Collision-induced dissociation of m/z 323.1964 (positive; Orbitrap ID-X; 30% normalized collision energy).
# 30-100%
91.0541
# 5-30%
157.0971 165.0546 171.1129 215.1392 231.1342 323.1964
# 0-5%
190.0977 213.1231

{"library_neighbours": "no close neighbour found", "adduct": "[M+H]+", "neutral_mass": "322.1893", "formula": "C17H26N2O4", "fragments": "231.1342 C10H19N2O4+, 215.1392 C10H19N2O3+, 171.1129 C8H15N2O2+, 157.0971 C7H13N2O2+, 91.0541 C7H7+", "neutral_losses": "C7H8 (toluene) to 231.1342", "diagnostic_ions": "91.0541 = benzyl/tropylium", "rdbe": "6", "smiles": "CCOC(=O)N1CCN(CC(O)COCc2ccccc2)CC1"}
